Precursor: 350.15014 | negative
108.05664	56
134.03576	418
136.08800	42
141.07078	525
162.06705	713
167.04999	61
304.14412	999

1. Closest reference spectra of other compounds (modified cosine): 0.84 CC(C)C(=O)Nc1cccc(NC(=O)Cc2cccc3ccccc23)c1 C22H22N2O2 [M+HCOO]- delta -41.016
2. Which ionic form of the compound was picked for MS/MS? [M+HCOO]-
3. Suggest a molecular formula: C19H19N3O
4. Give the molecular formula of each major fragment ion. 304.14412 C19H18N3O-; 167.04999 C12H7O-; 162.06705 C8H8N3O-; 141.07078 C11H9-; 134.03576 C6H4N3O-
5. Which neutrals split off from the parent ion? CH2O2 (formic acid from the adduct) to 304.14412
6. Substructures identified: amide, benzene ring, pyrazole
7. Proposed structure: O=C(Cc1ccc2ccccc2c1)Nc1cc(C2CCC2)[nH]n1
8. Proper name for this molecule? CDK5 inhibitor 20-223
9. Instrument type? Orbitrap ID-X, MSn scans merged into one pseudo-MS2
10. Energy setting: stepped or merged NCE 15/20/40/60
